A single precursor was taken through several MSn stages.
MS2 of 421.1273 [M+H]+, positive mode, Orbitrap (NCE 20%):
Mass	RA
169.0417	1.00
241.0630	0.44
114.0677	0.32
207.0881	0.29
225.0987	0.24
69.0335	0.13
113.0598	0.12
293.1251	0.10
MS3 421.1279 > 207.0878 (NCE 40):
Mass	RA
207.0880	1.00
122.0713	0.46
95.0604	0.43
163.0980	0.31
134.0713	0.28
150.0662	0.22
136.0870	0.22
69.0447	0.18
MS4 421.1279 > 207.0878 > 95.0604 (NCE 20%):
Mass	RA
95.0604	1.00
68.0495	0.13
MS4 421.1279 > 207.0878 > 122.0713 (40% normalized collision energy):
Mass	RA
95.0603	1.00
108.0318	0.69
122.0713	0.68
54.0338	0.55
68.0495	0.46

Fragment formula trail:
C19H22ClN4O5+ -(C10H11ClO3)-> C9H11N4O2+
{"formula": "C19H21ClN4O5", "class": "Purines and purine derivatives", "name": "Etofylline clofibrate", "smiles": "Cn1c(=O)c2c(ncn2CCOC(=O)C(C)(C)Oc2ccc(Cl)cc2)n(C)c1=O"}
